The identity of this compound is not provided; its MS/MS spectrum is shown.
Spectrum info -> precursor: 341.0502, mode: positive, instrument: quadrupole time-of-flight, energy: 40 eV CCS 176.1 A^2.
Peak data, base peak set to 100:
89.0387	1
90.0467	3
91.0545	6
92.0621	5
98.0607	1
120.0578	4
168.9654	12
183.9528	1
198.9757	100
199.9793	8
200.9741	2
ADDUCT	[M+H]+
DIAGNOSTIC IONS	91.0545 = benzyl/tropylium
FORMULA	C14H17BrN2O3
RDBE	7
GROUPS	amide, lactam, methoxy, benzene ring, aryl bromide
SMILES	COc1cc(Br)cc(CNC(=O)C2(C)CCNC2=O)c1
NAME	N-[(3-bromo-5-methoxyphenyl)methyl]-3-methyl-2-oxopyrrolidine-3-carboxamide
